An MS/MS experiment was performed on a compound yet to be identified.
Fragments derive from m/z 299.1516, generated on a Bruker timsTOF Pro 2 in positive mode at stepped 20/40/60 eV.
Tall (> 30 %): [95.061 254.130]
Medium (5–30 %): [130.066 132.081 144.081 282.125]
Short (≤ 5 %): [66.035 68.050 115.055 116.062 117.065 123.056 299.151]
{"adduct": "[M+H-H2O]+", "formula": "C16H20N4O3", "groups": "amide, alcohol, tertiary amine, nitrile, benzene ring, piperidine", "smiles": "C(N)(=O)CC1(O)CCCN(CC(=O)Nc2cccc(C#N)c2)C1"}
